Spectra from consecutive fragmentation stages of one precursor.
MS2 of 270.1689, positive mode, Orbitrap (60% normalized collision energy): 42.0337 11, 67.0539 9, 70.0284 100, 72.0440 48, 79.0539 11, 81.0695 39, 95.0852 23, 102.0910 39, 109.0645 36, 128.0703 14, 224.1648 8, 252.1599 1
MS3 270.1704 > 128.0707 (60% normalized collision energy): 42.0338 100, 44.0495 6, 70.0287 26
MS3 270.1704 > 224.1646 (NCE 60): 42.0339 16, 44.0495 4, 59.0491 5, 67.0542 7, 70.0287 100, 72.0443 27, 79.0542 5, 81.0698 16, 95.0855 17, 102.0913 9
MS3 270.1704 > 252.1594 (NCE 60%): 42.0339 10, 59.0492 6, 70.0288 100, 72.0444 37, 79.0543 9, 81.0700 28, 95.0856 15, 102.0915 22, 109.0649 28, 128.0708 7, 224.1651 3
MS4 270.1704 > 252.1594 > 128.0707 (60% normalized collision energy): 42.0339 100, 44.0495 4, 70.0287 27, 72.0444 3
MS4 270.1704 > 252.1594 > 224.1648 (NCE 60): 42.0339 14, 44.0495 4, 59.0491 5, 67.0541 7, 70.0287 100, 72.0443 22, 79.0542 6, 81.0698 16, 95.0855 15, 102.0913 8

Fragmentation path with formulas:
C14H24NO4+ -(C8H14O2)-> C6H10NO2+
C14H24NO4+ -(CH2O2)-> C13H22NO2+
C14H24NO4+ -(H2O)-> C14H22NO3+ -(C8H12O)-> C6H10NO2+
C14H24NO4+ -(H2O)-> C14H22NO3+ -(CO)-> C13H22NO2+
ADDUCT: [M+H]+
FORMULA: C14H23NO4
SMILES: CC1COCCN1C(=O)CC1(CC(=O)O)CCCC1
